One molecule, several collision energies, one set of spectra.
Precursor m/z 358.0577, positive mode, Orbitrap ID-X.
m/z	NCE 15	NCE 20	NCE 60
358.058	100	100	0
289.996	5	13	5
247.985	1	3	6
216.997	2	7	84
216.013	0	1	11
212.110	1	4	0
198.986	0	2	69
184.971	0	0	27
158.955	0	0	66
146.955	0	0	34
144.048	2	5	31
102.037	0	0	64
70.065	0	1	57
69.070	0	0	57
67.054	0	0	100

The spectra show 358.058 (C14H21BrN3OS+) as the strongest signal at low energy, with 67.054 (C5H7+) taking its place at high energy.
adduct	[M+H]+
fragments	289.996 C9H13BrN3OS+, 216.013 C7H11BrN3+, 198.986 C7H8BrN2+, 184.971 C6H6BrN2+, 158.955 C4H4BrN2+, 146.955 C3H4BrN2+, 144.048 C6H10NOS+, 102.037 C4H8NS+
formula	C14H20BrN3OS
smiles	C(SC1CCCC1)C(=O)N1CC(Cn2cc(Br)cn2)C1
